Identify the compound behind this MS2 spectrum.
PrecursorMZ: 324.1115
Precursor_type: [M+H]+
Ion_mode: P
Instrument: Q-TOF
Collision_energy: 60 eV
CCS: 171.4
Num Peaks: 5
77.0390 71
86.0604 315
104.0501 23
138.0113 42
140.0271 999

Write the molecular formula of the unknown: C15H18ClN3O3
Groups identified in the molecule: amide; lactam; secondary amine; benzene ring; morpholine; aryl chloride
Identify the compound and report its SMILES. O=C(NC1CCN(c2ccccc2Cl)C1=O)C1CNCCO1
